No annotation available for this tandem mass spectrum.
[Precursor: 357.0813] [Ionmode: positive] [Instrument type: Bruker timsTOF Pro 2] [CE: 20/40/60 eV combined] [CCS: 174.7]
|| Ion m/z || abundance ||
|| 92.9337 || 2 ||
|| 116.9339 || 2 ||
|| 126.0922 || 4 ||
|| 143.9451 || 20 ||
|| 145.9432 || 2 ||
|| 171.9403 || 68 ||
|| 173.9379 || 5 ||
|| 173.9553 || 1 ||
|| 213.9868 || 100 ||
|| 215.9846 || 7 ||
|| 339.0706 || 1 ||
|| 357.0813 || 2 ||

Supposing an [M+H]+ ion, M works out to 357.0813 - 1.0073 = 356.0740 Da.
Elemental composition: C15H21BrN2O3, +1.3 ppm, RDBE 6.
Annotated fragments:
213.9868 C8H9BrNO+, loss of C7H13NO2
171.9403 C5H3BrNO+, loss of C10H19NO2
143.9451 C4H3BrN+, loss of C11H19NO3
126.0922 C7H12NO+, loss of C8H10BrNO2
On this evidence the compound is 3-{1-[4-bromo-1-(propan-2-yl)-1H-pyrrol-2-yl]-N-cyclopropylformamido}-2-methylpropanoic acid (C15H21BrN2O3), SMILES CC(CN(C(=O)c1cc(Br)cn1C(C)C)C1CC1)C(=O)O.
